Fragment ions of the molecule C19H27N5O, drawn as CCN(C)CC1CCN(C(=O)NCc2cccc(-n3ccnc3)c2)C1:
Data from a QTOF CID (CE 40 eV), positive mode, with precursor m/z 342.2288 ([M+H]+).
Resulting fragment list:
72.081[55] [C4H10N+]
84.081[10] [C5H10N+]
112.076[3] [C6H10NO+]
143.155[5] [C8H19N2+]
157.077[7] [C10H9N2+]
158.084[5] [C10H10N2+]
169.134[33] [C9H17N2O+]
200.083[100] [C11H10N3O+]
CCS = 176.4
